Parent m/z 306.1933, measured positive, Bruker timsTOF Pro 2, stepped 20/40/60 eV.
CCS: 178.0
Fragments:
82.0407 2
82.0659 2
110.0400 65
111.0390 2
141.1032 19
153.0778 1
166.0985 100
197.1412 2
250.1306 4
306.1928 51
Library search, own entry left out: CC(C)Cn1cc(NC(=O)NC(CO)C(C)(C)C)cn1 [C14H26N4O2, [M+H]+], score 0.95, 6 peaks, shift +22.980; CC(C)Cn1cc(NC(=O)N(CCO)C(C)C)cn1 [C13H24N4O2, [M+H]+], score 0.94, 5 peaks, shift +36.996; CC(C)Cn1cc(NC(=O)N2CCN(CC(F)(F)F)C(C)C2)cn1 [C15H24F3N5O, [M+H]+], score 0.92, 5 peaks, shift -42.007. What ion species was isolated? [M+H]+. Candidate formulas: C15H23N5O2 (+2.8 ppm), C15H31NOS2 (+4.3 ppm), C10H24ClN9 (+5.6 ppm); 11 CHNOPSFCl formulas within 10 ppm. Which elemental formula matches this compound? C15H23N5O2. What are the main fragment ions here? 250.1306 C11H16N5O2+; 166.0985 C8H12N3O+; 141.1032 C7H13N2O+. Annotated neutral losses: C4H8 (butene) to 250.1306. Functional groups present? urea; pyrazole. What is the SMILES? Cc1noc(C)c1CN(C)C(=O)Nc1cnn(CC(C)C)c1.
